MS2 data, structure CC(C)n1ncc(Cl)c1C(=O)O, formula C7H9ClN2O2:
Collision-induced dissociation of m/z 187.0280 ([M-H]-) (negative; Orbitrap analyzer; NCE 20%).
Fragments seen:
143.0376=28 / 116.0268=9 / 100.9907=100 / 73.9798=2
